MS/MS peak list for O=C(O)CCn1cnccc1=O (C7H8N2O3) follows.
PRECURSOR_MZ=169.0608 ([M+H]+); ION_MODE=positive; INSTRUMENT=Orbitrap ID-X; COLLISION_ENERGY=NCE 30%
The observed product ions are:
m/z (Th) | Int.
169.0608 | 221
109.0148 | 86
97.0395 | 718
73.0282 | 95
70.0285 | 999
